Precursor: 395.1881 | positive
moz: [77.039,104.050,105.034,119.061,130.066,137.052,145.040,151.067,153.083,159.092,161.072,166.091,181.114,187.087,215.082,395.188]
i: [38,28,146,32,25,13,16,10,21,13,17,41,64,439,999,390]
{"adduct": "[M+H]+", "neutral_mass": "394.1805", "candidate_formulas": "C22H23FN4O2 (+0.8 ppm), C17H29F2N2O4P (-6.3 ppm), C12H26F4N6O2S (+8.7 ppm); 99 CHNOPSFCl formulas within 10 ppm", "formula": "C22H23FN4O2", "fragments": "215.082 C12H11N2O2+; 181.114 C10H14FN2+; 166.091 C9H11FN2+; 119.061 C7H7N2+", "rdbe": "13", "smiles": "CN1CCCN(C(=O)CCCc2nnc(-c3ccccc3)o2)c2cc(F)ccc21", "instrument": "Bruker timsTOF Pro 2", "collision_energy": "stepped 20/40/60 eV", "ccs": "189.3"}
